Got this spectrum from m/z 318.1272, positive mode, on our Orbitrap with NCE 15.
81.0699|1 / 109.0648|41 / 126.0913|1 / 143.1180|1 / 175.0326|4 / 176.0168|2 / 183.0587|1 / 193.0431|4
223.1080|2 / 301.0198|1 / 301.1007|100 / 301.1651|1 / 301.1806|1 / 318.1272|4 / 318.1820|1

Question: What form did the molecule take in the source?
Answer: [M+H]+
Question: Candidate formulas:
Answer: C16H19N3O2S (+0.4 ppm), C15H21ClFNO3 (+1.7 ppm), C14H24NO3PS (-4.8 ppm); 24 CHNOPSFCl formulas within 5 ppm
Question: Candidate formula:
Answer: C16H19N3O2S
Question: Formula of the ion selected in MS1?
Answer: C16H20N3O2S+
Question: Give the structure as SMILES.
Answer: NC(=O)C1CCCCC1NC(=O)Cc1nsc2ccccc12
